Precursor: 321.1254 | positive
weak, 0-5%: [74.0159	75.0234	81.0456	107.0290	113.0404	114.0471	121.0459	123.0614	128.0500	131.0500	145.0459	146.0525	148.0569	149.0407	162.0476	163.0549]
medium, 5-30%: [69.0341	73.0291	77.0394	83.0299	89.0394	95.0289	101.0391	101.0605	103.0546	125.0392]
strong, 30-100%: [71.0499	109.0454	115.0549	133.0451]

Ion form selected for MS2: [M+H]+. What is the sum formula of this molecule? C16H17FN2O4. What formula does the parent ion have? C16H18FN2O4+. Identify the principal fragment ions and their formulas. 133.0451 C9H6F+, 109.0454 C7H6F+, 103.0546 C8H7+, 101.0605 C5H9O2+, 71.0499 C4H7O+. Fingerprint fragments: 109.0454 = fluorobenzyl. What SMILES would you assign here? O(c1ccccc1F)C1(c2nnc(C3(OC)CCOC3)o2)CC1. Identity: 2-[1-(2-fluorophenoxy)cyclopropyl]-5-(3-methoxyoxolan-3-yl)-1,3,4-oxadiazole. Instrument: Bruker timsTOF Pro 2. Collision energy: 60 eV. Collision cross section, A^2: 172.5.
